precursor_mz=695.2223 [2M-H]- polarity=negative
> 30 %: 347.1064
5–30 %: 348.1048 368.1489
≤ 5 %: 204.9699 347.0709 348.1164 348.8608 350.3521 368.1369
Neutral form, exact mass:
348.1146
Which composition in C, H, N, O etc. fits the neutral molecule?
C15H14F2N6O2
What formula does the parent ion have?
C30H27F4N12O4-
MS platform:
Bruker timsTOF Pro 2
Energy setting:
stepped 20/40/60 eV
CCS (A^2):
254.2
